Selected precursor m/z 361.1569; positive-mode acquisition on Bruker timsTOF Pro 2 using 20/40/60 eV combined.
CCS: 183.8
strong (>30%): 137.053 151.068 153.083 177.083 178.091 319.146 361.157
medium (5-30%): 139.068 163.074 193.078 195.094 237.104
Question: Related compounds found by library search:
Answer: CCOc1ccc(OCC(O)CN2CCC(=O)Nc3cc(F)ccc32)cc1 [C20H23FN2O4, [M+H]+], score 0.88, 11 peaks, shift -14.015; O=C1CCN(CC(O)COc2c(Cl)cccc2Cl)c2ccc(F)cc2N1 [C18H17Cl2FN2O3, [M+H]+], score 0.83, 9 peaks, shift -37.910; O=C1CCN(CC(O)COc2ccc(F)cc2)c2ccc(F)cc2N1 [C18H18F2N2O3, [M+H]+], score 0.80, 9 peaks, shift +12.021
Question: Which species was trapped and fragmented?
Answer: [M+H]+
Question: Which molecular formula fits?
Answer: C19H21FN2O4
Question: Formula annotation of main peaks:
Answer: 319.146 C17H20FN2O3+; 178.091 C10H11FN2+; 153.083 C8H10FN2+; 151.068 C8H8FN2+; 137.053 C7H6FN2+
Question: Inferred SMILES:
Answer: COc1ccc(OCC(O)CN2CCC(=O)Nc3cc(F)ccc32)cc1
Question: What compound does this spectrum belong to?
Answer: 8-fluoro-5-[2-hydroxy-3-(4-methoxyphenoxy)propyl]-2,3,4,5-tetrahydro-1H-1,5-benzodiazepin-2-one
